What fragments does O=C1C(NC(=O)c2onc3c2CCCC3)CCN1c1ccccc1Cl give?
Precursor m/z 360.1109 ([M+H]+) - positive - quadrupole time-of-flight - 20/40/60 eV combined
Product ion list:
mz: [77.039, 80.014, 111.000, 122.061, 130.066, 131.073, 138.011, 140.027, 150.056, 166.043, 194.038, 314.106, 342.102, 360.112]
intensity: [0.04, 0.03, 0.04, 0.02, 0.10, 0.06, 0.12, 0.82, 0.05, 0.10, 0.51, 0.02, 0.25, 1.00]
annotation: ["C6H5+", "C4H2NO+", "C6H4Cl+", "C7H8NO+", "C9H8N+", "C9H9N+", "C7H5ClN+", "C7H7ClN+", "C8H8NO2+", "C9H9ClN+", "C10H9ClNO+", "C17H17ClN3O+", "C18H17ClN3O2+", "C18H19ClN3O3+"]
